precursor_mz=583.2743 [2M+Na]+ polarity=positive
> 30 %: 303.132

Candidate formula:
C14H20N2O4
Assigned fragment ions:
303.132 C14H20N2NaO4+
MS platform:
Bruker timsTOF Pro 2
Collision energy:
20 eV
Collision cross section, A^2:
242.9
